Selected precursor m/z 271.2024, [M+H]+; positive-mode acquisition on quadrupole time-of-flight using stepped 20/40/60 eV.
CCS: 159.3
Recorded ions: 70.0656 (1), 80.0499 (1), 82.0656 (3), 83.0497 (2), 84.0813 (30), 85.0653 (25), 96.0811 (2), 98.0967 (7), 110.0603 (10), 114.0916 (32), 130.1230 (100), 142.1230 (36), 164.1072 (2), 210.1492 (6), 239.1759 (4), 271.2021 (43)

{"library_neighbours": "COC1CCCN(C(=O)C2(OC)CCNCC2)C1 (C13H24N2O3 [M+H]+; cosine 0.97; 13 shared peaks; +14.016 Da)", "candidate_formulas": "C14H26N2O3 (+2.9 ppm), C12H23FN6 (-6.3 ppm), C14H26F4 (-7.2 ppm), C7H23FN8O2 (+8.6 ppm)", "formula": "C14H26N2O3", "diagnostic_ions": "84.0813 = tetrahydropyridinium (piperidine type)", "smiles": "CCOC1CCCN(C(=O)C2(OC)CCNCC2)C1"}
